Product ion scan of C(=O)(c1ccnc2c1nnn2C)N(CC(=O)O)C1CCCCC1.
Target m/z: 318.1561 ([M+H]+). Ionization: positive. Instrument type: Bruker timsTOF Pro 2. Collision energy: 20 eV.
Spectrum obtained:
mass:161.047 I:4; mass:190.073 I:56; mass:218.068 I:11; mass:236.078 I:100; mass:300.145 I:2; mass:318.156 I:5.
CCS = 168.8
